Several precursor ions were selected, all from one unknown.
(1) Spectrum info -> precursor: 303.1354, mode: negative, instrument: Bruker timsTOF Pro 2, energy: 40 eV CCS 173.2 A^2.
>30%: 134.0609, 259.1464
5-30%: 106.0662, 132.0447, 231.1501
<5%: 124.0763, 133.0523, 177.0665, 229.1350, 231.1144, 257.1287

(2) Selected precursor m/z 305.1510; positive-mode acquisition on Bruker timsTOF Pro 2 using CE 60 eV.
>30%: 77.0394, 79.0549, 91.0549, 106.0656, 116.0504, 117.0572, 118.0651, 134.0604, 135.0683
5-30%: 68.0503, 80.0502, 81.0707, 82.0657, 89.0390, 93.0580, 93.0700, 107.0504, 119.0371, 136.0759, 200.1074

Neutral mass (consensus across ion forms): 304.1427 from 303.1354 as [M-H]-; 304.1437 from 305.1510 as [M+H]+
- Formula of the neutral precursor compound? C16H20N2O4
- Assign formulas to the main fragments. from the [M+H]+ precursor, 135.0683 C8H9NO+, 106.0656 C7H8N+, 91.0549 C7H7+, 79.0549 C6H7+, 77.0394 C6H5+
- Structure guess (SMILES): O=C(O)CC1CCN(C(=O)c2cc(C3CC3)[nH]c(=O)c2)CC1
